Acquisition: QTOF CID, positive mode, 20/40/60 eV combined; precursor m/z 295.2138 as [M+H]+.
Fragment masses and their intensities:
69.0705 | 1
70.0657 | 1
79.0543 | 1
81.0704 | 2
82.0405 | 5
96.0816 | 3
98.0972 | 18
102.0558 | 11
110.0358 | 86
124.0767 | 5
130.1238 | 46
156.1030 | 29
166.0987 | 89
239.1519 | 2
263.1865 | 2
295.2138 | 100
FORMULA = C15H26N4O2
SMILES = COCC1CCCN(C(=O)Nc2cnn(CC(C)C)c2)C1
